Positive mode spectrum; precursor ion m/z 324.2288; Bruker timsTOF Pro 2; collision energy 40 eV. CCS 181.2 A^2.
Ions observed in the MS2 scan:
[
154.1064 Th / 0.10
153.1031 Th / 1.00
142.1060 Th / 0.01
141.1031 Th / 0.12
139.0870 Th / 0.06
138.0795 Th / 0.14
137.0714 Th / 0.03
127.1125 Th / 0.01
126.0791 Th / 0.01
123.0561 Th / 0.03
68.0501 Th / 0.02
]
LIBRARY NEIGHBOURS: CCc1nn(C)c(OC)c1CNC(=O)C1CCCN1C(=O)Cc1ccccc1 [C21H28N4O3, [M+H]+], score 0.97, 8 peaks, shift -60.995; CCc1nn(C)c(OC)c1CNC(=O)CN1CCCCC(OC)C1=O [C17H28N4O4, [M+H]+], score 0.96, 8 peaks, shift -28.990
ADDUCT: [M+H]+
FORMULA: C17H29N3O3
FRAGMENTS: 153.1031 C8H13N2O+, 141.1031 C7H13N2O+, 138.0795 C7H10N2O+
SMILES: CCc1nn(C)c(OC)c1CNC(=O)C1CCCOC1C(C)C
NAME: N-[(3-ethyl-5-methoxy-1-methyl-1H-pyrazol-4-yl)methyl]-2-(propan-2-yl)oxane-3-carboxamide
